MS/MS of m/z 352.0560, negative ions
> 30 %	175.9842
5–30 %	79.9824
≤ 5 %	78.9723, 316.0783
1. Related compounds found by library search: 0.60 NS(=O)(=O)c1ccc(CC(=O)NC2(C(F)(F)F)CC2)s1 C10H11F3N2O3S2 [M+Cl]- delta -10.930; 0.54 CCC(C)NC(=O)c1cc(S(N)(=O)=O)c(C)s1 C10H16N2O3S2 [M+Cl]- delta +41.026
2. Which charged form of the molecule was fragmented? [M+Cl]-
3. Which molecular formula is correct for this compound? C12H19N3O3S2
4. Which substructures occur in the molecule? amide; primary amine; sulfonamide; piperidine; thiophene
5. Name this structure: 5-[2-(aminomethyl)piperidine-1-carbonyl]-2-methylthiophene-3-sulfonamide
6. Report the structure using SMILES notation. C(=O)(c1cc(S(N)(=O)=O)c(C)s1)N1CCCCC1CN
7. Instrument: Bruker timsTOF Pro 2
8. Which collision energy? 40 eV
9. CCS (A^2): 179.1
